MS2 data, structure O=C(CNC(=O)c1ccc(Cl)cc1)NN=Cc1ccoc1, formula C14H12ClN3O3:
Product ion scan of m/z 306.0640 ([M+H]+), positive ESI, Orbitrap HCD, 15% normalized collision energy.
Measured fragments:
LARGE, >30%: m/z 111.055
MEDIUM, 5-30%: m/z 138.994, 168.021, 196.016
SMALL, <5%: m/z 306.066
